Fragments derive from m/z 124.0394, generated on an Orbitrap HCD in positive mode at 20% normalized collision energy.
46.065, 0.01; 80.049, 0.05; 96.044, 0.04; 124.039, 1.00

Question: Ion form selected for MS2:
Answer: [M+H]+
Question: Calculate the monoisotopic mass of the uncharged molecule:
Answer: 123.0320
Question: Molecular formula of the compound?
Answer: C6H5NO2
Question: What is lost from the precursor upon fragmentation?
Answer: CO (carbon monoxide) to 96.044; CO2 (carbon dioxide) to 80.049
Question: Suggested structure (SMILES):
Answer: O=C(O)c1cccnc1
Question: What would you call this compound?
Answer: nicotinic acid
